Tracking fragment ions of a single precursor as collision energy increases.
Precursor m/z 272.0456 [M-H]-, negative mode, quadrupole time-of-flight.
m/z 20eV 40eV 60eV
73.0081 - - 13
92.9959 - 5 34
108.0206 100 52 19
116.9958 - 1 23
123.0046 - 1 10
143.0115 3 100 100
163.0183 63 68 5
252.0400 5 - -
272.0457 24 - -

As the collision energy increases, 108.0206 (C4H2N3O-) gives way to 143.0115 (C7H2F3-) as the dominant ion.
FRAGMENTS: 163.0183 C7H3F4-, 143.0115 C7H2F3-, 108.0206 C4H2N3O-, 73.0081 C6H-
FORMULA: C11H7F4N3O
NAME: 2-fluoro-N-(1H-pyrazol-4-yl)-3-(trifluoromethyl)benzamide
SMILES: O=C(Nc1cn[nH]c1)c1cccc(C(F)(F)F)c1F
